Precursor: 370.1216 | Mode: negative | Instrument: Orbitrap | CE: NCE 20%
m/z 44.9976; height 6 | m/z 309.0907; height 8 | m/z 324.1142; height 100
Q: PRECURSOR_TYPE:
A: [M+HCOO]-
Q: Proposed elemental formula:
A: C18H16FN3O2
Q: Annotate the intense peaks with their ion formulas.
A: 324.1142 C18H15FN3O2-
Q: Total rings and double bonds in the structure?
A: 12
Q: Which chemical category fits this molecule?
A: Benzenoids > Phenol ethers > Anisoles
Q: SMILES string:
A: COc1cc2c(cc1OC)-c1[nH]nc(Nc3cccc(F)c3)c1C2
